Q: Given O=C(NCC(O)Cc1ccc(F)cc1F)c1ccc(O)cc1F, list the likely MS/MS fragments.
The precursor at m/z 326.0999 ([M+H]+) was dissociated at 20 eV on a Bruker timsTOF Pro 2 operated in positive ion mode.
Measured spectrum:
326.1008[15%] "C16H15F3NO3+"
308.0899[45%] "C16H13F3NO2+"
188.0889[38%]
170.0784[34%]
168.0463[3%]
153.0515[6%] "C9H7F2+"
139.0197[100%]
127.0359[7%] "C7H5F2+"
Ion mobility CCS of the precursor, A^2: 170.5
